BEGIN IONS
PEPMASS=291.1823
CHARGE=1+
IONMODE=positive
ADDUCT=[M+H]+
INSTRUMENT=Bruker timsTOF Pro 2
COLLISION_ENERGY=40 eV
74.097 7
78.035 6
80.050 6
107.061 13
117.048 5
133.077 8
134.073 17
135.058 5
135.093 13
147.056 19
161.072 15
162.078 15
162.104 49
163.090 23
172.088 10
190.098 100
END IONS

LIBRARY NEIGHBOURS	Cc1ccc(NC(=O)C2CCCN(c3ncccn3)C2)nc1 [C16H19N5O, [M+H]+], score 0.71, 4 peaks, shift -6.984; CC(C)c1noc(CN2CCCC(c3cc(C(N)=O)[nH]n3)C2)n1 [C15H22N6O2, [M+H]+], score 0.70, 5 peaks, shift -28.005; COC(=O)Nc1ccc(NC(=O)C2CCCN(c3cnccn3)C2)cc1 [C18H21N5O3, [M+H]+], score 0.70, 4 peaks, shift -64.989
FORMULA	C15H22N4O2
SMILES	CCc1nn(CC(=O)N(CC)CC)c(=O)c(C#N)c1CC
